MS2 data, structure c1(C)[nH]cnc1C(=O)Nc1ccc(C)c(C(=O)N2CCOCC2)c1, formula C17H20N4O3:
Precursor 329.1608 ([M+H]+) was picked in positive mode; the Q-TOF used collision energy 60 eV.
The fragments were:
81.045:9[C4H5N2+] 94.066:3 105.069:4 106.067:12[C7H8N+] 109.040:100[C5H5N2O+] 131.072:4 134.058:4 172.061:3
Collision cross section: 190.5
